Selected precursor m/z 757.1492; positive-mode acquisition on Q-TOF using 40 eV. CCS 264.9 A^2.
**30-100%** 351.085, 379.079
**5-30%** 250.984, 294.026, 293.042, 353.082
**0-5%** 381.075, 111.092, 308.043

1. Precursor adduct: [2M+H]+
2. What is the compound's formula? C17H18N2O4S2
3. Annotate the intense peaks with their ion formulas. 294.026 C13H12NO3S2+; 250.984 C11H7O3S2+
4. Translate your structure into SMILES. CC1(C)C(=O)NCCN1C(=O)c1ccc(S(=O)(=O)c2ccccc2)s1
